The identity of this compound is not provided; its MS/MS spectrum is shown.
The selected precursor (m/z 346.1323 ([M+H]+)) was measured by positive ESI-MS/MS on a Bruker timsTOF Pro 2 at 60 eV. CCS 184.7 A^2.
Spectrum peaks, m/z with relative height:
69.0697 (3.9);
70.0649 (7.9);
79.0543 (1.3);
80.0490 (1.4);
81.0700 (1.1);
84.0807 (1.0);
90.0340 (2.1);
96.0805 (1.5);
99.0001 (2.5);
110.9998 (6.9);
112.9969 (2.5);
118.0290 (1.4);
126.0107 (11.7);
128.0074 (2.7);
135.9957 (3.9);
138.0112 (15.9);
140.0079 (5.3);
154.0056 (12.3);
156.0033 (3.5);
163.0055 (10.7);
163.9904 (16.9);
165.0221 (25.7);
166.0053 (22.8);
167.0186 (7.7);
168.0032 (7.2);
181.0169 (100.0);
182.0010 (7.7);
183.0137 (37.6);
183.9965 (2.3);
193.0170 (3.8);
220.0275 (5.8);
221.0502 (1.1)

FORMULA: C18H20ClN3O2
GROUPS: amide; benzene ring; pyrimidine; aryl chloride
SMILES: CC(C1CC1)N(C(=O)Cn1cnc2ccc(Cl)cc2c1=O)C1CC1
NAME: 2-(6-chloro-4-oxo-3,4-dihydroquinazolin-3-yl)-N-cyclopropyl-N-(1-cyclopropylethyl)acetamide
